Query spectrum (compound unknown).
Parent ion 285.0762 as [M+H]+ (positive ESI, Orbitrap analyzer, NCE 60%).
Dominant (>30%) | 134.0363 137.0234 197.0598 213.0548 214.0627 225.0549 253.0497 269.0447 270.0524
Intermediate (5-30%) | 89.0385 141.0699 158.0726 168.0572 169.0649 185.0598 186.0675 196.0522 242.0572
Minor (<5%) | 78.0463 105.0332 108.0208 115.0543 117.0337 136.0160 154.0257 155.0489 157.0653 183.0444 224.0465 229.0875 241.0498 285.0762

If [M+H]+ is correct, the neutral compound is 285.0762 - 1.0073 = 284.0689 Da.
5 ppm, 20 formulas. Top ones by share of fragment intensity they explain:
C16H12O5 +1.6 ppm, 99%
C14H14F2O2S +2.3 ppm, 90%
C11H13ClN4O3 +4.6 ppm, 91%
best_formula=C16H12O5 ppm_error=+1.6 rdbe=11
Taking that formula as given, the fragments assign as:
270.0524 C15H10O5+, loss of a methyl radical (CH3)
269.0447 C15H9O5+, loss of CH4
253.0497 C15H9O4+, loss of methanol (CH4O)
242.0572 C14H10O4+, loss of C2H3O
241.0498 C14H9O4+, loss of C2H4O
225.0549 C14H9O3+, loss of C2H4O2
224.0465 C14H8O3+, loss of C2H5O2
134.0363 C8H6O2+, loss of C8H7O3
89.0385 C7H5+, loss of C9H8O5
Fragment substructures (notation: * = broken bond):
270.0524 *Oc1cc(-c2coc3cc(O)ccc3c2=O)ccc1O
269.0447 *Oc1cc(-c2coc3cc(O)ccc3c2=O)ccc1O
253.0497 *c1cc(-c2coc3cc(O)ccc3c2=O)ccc1O
Anyone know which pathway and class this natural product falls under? Shikimates and Phenylpropanoids; Isoflavonoids
Top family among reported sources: Fabaceae
Identification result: 3'-Methoxydaidzein (C16H12O5) with SMILES COc1cc(-c2coc3cc(O)ccc3c2=O)ccc1O.
